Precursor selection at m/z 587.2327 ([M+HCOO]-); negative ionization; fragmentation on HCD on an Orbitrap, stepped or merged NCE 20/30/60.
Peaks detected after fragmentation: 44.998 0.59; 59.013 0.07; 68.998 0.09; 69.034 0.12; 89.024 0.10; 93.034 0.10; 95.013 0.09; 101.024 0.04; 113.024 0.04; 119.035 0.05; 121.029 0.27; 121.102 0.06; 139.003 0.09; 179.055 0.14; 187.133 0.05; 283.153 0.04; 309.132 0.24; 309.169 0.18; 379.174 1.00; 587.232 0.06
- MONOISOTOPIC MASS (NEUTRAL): 542.2363
- Annotated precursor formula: C27H39O14-
- State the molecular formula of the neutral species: C26H38O12
- Ring/double-bond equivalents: 8
- Assigned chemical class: Organic oxygen compounds > Organooxygen compounds > Carbohydrates and carbohydrate conjugates
- Compound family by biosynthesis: Terpenoids / Monoterpenoids / Secoiridoid monoterpenoids
- Substructures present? lactone; alcohol; glycoside
- Give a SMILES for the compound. CC=C1C(OC2OC(CO)C(O)C(O)C2O)OC=C2C(=O)OC3CC(C(C)CO)C(COC(=O)CC21)C3C
- Name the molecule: Jasminin
